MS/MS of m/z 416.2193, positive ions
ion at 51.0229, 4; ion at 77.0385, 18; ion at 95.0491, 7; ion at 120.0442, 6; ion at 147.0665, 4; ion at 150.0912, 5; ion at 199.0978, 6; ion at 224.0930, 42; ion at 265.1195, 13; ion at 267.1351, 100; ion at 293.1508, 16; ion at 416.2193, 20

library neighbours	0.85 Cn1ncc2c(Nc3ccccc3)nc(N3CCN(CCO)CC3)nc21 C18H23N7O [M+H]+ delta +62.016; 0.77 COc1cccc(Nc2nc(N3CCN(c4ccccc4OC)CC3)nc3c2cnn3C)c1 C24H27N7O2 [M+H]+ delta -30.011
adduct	[M+H]+
formula	C23H25N7O
fragments	293.1508 C16H17N6+, 267.1351 C14H15N6+, 265.1195 C14H13N6+, 224.0930 C12H10N5+, 150.0912 C9H12NO+, 120.0442 C7H6NO+, 95.0491 C6H7O+, 77.0385 C6H5+
smiles	COc1ccccc1N1CCN(c2nc(Nc3ccccc3)c3cnn(C)c3n2)CC1
name	6-[4-(2-methoxyphenyl)piperazin-1-yl]-1-methyl-N-phenyl-1H-pyrazolo[3,4-d]pyrimidin-4-amine
instrument	Orbitrap ID-X, MSn scans merged into one pseudo-MS2
collision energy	merged NCE 20/30/40/60
